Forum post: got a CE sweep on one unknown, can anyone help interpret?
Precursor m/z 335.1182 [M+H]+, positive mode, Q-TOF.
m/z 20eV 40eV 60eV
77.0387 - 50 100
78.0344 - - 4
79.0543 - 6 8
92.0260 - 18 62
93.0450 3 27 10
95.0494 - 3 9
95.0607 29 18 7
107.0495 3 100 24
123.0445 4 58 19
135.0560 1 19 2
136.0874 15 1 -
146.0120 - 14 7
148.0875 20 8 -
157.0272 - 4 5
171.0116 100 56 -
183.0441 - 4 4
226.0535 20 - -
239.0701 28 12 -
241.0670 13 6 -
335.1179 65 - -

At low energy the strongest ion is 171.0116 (C7H7O3S+), but at high energy 77.0387 (C6H5+) outgrows it.
Q: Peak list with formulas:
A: 226.0535 C10H12NO3S+, 171.0116 C7H7O3S+, 148.0875 C8H10N3+, 136.0874 C7H10N3+, 107.0495 C7H7O+, 95.0607 C5H7N2+, 93.0450 C5H5N2+, 77.0387 C6H5+
Q: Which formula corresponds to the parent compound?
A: C15H18N4O3S
Q: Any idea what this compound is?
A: 1-(4-methoxybenzenesulfonyl)-N-[(pyrimidin-5-yl)methyl]azetidin-3-amine
Q: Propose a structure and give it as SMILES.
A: COc1ccc(S(=O)(=O)N2CC(NCc3cncnc3)C2)cc1
